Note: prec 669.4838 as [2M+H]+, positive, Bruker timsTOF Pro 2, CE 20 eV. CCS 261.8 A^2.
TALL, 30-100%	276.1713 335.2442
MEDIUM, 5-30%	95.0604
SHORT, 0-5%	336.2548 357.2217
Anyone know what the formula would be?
C18H30N4O2
Annotated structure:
C(C)(C)N(Cc1cnn(C)c1)C(=O)CNC(=O)CC1CCCCC1
